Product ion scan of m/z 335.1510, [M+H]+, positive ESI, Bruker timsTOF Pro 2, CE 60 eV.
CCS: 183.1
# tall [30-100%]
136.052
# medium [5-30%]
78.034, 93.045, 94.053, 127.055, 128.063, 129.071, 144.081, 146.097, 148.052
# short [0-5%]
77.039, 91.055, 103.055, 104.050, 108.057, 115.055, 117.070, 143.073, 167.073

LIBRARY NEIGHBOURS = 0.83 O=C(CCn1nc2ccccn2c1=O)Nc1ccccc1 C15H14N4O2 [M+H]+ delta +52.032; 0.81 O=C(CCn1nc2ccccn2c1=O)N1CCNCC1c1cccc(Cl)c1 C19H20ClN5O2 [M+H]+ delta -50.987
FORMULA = C19H18N4O2
FRAGMENTS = 136.052 C6H6N3O+, 129.071 C10H9+, 128.063 C10H8+, 127.055 C10H7+, 78.034 C5H4N+
SMILES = O=C(CCn1nc2ccccn2c1=O)N1CC=C(c2ccccc2)C1
